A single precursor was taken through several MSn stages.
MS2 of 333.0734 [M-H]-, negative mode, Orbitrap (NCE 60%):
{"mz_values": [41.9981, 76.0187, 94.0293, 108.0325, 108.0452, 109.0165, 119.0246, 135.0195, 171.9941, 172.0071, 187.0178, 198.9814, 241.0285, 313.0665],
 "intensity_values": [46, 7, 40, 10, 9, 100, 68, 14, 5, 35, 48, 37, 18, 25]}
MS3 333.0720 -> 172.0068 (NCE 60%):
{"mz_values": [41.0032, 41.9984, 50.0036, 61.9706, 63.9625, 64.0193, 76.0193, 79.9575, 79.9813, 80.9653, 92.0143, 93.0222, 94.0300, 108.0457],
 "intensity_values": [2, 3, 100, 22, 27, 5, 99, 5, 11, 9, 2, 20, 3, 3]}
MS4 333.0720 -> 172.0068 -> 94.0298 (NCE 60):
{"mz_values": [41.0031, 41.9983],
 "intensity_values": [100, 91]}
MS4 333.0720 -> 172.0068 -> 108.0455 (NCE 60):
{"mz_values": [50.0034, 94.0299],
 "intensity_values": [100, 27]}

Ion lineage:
C13H15F2N2O4S- -(C7H9F2NO)-> C6H6NO3S- -(CH2O2S)-> C5H4NO-
C13H15F2N2O4S- -(C7H9F2NO)-> C6H6NO3S- -(O2S)-> C6H6NO-
Composition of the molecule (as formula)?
C13H16F2N2O4S
Best-matching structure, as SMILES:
COc1ccc(S(=O)(=O)NC(=O)C2CCC(F)(F)CC2)cn1
